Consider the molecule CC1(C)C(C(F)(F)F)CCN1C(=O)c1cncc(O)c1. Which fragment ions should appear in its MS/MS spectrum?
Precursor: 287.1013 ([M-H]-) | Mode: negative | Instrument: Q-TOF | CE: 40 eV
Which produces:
93.022|57% 94.030|31% 119.025|8% 140.015|22% 149.036|17% 160.028|8% 161.035|15% 163.052|26% 187.052|10% 199.089|11% 200.072|14% 225.067|20% 227.083|100% 267.095|32% 285.087|11% 287.102|95%
CCS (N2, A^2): 163.6
